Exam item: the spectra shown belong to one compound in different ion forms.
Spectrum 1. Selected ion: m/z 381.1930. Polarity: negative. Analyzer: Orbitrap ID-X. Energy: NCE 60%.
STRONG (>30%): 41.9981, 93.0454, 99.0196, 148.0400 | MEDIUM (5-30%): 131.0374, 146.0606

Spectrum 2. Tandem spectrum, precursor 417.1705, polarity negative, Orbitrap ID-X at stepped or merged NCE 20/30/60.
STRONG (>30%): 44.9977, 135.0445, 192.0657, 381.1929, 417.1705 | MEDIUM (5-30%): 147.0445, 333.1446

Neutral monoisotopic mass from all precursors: 382.2003 from 381.1930 as [M-H]-; 382.2011 from 417.1705 as [M+Cl]-.
Formula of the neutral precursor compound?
C21H26N4O3
Fragmentation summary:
from the [M+Cl]- precursor, 381.1929 C21H25N4O3-; 192.0657 C10H10NO3-
Please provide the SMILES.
COc1cccc(C(=O)NCC(=O)NCC2CCN(c3ccncc3)CC2)c1
